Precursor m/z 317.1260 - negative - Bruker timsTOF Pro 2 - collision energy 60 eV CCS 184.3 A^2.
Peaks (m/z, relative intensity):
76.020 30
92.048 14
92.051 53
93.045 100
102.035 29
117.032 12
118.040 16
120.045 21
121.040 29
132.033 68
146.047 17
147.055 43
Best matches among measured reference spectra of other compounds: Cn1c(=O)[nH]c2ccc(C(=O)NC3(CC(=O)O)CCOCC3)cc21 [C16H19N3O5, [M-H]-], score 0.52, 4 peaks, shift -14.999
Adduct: [M-H]-
So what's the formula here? C15H18N4O4
Interpreted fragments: 118.040 C6H4N3-; 92.051 C6H6N-
Candidate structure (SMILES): CCn1c(=O)[nH]c(=O)c2cc(C(=O)NCC3CCOC3)cnc21
Name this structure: 1-ethyl-2,4-dioxo-N-[(oxolan-3-yl)methyl]-1H,2H,3H,4H-pyrido[2,3-d]pyrimidine-6-carboxamide
